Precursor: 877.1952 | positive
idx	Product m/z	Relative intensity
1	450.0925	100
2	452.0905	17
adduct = [2M+Na]+
formula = C21H21N3O3S2
instrument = Bruker timsTOF Pro 2
collision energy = 40 eV
ccs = 266.3
